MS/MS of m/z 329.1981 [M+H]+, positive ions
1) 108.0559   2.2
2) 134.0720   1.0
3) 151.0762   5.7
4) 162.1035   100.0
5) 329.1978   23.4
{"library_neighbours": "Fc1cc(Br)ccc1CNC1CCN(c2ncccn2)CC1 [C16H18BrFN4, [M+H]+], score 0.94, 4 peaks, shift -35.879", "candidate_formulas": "C18H24N4O2 (+2.7 ppm), C14H29FO7 (+3.3 ppm), C18H32OS2 (+4.2 ppm), C13H25ClN8 (+5.3 ppm); 29 CHNOPSFCl formulas within 10 ppm", "formula": "C18H24N4O2", "rdbe": "9", "smiles": "COc1cc(CNC2CCCN(c3ncccn3)C2)cc(OC)c1", "instrument": "Bruker timsTOF Pro 2", "collision_energy": "20 eV", "ccs": "179.2"}
